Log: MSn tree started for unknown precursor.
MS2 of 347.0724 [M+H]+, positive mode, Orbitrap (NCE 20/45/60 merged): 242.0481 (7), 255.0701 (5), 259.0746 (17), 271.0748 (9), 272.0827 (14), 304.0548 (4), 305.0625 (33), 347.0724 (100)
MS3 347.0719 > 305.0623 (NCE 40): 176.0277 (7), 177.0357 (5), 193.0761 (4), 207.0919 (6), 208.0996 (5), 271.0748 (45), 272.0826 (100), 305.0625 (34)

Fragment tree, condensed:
C16H16ClN4OS+ -(C2H2O)-> C14H14ClN4S+
1. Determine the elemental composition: C16H15ClN4OS
2. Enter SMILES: CC(=O)CSc1nnc(C)c2c(C)n(-c3ccccc3Cl)nc12
